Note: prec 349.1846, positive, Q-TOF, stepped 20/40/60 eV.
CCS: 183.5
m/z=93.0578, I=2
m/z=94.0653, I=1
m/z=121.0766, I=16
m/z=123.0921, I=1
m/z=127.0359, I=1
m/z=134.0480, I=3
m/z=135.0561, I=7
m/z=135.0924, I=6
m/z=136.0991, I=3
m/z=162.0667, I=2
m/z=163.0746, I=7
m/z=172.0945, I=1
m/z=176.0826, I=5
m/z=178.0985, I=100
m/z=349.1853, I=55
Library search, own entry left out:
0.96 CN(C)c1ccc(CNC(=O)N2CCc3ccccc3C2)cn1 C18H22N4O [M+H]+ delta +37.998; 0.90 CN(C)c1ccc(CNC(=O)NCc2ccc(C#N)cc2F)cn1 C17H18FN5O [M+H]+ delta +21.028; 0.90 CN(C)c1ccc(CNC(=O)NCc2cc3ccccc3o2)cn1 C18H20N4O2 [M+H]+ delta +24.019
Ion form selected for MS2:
[M+H]+
From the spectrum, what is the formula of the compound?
C18H22F2N4O
State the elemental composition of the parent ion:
C18H23F2N4O+
Determine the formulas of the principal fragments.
178.0985 C9H12N3O+; 163.0746 C8H9N3O+; 121.0766 C7H9N2+
Translate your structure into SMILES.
CCN(Cc1c(F)cccc1F)C(=O)NCc1ccc(N(C)C)nc1
Proper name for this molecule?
3-[(2,6-difluorophenyl)methyl]-1-{[6-(dimethylamino)pyridin-3-yl]methyl}-3-ethylurea
